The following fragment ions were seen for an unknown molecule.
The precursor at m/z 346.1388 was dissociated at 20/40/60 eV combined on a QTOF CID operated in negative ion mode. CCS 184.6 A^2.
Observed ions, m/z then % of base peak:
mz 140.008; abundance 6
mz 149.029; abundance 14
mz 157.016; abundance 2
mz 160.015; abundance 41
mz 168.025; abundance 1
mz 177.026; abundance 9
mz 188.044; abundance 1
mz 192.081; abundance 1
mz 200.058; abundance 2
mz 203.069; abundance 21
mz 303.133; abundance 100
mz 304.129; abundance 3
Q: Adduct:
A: [M-H]-
Q: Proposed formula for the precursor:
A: C15H19F3N3O3-
Q: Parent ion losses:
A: CHNO (isocyanic acid) to 303.133
Q: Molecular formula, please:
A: C15H20F3N3O3
Q: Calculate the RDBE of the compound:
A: 6
Q: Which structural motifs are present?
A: amide, urea, benzene ring, trifluoromethyl
Q: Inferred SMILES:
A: c1(OC(C)C)ccc(CNC(=O)C(C)NC(N)=O)c(C(F)(F)F)c1
